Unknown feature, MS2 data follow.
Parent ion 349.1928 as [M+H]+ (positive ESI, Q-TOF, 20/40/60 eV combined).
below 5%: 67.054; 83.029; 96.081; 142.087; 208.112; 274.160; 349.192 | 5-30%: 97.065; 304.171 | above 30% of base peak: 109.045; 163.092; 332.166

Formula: C19H25FN2O3
Smiles: NC(=O)C1(CNC(=O)C2(c3ccc(F)cc3)CCCC2)CCOCC1
